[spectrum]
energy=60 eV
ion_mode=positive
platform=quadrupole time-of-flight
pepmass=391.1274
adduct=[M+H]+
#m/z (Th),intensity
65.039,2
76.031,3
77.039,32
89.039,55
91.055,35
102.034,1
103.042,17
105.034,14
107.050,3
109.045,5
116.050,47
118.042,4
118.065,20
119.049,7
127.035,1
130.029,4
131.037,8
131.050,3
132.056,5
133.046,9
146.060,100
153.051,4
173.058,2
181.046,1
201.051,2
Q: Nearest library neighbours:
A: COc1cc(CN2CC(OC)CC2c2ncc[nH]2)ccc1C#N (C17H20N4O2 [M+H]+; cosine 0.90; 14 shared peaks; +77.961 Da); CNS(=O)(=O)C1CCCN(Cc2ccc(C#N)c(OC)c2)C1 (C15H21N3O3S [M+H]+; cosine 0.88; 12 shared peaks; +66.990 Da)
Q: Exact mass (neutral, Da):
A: 390.1191
Q: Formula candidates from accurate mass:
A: C15H15FN8O4 (+0.2 ppm), C13H24ClFN2O8 (-1.0 ppm), C20H17F3N2O3 (+2.6 ppm), C11H20F6N2O6 (-6.2 ppm); 153 CHNOPSFCl formulas within 10 ppm
Q: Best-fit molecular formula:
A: C20H17F3N2O3
Q: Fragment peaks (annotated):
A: 146.060 C9H8NO+; 116.050 C8H6N+; 91.055 C7H7+; 89.039 C7H5+; 77.039 C6H5+
Q: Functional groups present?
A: amide, methoxy, nitrile, benzene ring, trifluoromethyl
Q: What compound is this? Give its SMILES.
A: c1c(CNC(=O)C2Cc3ccccc3OC2C(F)(F)F)ccc(C#N)c1OC
